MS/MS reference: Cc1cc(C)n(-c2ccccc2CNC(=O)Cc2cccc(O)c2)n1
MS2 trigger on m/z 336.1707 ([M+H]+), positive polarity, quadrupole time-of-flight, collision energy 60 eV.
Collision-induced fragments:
Mass	abundance	annotation
77.0389	377	C6H5+
91.0546	210	C7H7+
107.0494	792	C7H7O+
115.0547	489
117.0574	324	C8H7N+
117.0701	285
127.0545	311
129.0574	404	C9H7N+
130.0651	251	C9H8N+
141.0702	258
142.0681	206
143.0734	999
144.0811	633
167.0735	581	C12H9N+
168.0795	365	C12H10N+
169.0765	697	C11H9N2+
170.0844	766	C11H10N2+
183.0919	231	C12H11N2+
184.0994	176	C12H12N2+
185.1082	914	C12H13N2+
Ion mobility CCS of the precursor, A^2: 181.6
